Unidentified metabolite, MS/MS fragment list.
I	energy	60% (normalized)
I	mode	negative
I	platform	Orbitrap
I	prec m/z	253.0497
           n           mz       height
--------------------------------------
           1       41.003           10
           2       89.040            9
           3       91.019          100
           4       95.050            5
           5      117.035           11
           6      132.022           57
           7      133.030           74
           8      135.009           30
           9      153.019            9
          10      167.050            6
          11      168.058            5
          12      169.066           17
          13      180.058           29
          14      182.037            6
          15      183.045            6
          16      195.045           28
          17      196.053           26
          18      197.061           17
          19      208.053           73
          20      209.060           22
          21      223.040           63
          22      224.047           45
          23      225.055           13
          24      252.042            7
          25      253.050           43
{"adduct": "[M-H]-", "formula": "C15H10O4", "smiles": "c1(-c2ccc(O)cc2)coc2cc(O)ccc2c1=O", "name": "daidzein"}
